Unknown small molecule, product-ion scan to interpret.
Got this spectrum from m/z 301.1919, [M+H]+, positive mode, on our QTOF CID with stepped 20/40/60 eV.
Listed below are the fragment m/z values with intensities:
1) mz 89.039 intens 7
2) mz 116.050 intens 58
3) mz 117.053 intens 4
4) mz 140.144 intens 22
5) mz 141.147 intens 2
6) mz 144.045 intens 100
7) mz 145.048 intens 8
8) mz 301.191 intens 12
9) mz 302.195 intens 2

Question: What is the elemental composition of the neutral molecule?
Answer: C18H24N2O2
Question: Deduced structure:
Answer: O=C(NCC1(CCO)CCCCC1)c1ccc2cc[nH]c2c1
Question: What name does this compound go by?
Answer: N-{[1-(2-hydroxyethyl)cyclohexyl]methyl}-1H-indole-6-carboxamide
